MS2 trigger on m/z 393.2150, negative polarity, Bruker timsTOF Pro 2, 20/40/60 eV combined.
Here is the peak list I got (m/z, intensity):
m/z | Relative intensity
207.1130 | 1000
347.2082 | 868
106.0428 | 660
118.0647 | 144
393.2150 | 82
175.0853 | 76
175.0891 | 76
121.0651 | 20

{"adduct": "[M+HCOO]-", "formula": "C18H28N4O3", "smiles": "COc1ccccc1CCNC(=O)CNC(=O)NC1CCC(N)CC1"}
